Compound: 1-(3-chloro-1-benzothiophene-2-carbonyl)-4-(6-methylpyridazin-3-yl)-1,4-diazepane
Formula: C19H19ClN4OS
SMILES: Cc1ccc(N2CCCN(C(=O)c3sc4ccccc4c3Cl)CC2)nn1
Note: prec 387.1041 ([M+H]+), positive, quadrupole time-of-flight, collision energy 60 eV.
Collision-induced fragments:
s [over 30%]	166.972	194.967
m [5 to 30%]	123.000	132.004
w [up to 5%]	122.072
Collision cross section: 184.0
